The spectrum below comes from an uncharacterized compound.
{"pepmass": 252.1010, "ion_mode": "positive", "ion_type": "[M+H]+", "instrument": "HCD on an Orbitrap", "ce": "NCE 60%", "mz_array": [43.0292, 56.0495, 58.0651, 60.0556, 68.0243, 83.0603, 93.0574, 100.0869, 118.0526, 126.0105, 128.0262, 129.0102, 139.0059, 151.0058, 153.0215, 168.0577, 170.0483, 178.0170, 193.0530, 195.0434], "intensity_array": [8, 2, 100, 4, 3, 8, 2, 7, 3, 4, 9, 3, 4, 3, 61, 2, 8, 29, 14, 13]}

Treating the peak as [M+H]+ leaves a neutral of 252.1010 - 1.0073 = 251.0937 Da.
Formula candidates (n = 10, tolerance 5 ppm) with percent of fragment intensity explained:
C11H14ClN5 -0.2 ppm, 99%
C8H17N3O4S -1.0 ppm, 93%
C6H11F2N7O2 -2.0 ppm, 70%
C16H13NO2 -3.6 ppm, 60%
C7H15FN5O2P -4.0 ppm, 61%
Unlike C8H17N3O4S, C11H14ClN5 can explain m/z 128.0262, namely as C6H7ClN+.
Most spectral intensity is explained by C11H14ClN5; it sits at -0.2 ppm with RDBE 7.
Proposed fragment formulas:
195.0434 C8H8ClN4+, loss of C3H7N
193.0530 C10H10ClN2+, loss of CH5N3
178.0170 C8H5ClN3+, loss of C3H10N2
153.0215 C7H6ClN2+, loss of C4H9N3
128.0262 C6H7ClN+, loss of C5H8N4
83.0603 C4H7N2+, loss of C7H8ClN3
58.0651 C3H8N+, loss of C8H7ClN4
Give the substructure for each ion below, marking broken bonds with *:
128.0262 *N(*)c1ccc(Cl)cc1
83.0603 *C(N)=NC(*)(C)C
Matched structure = Cycloguanil, C11H14ClN5, CC1(C)N=C(N)N=C(N)N1c1ccc(Cl)cc1
What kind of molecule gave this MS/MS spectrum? Triazines / Aminotriazines
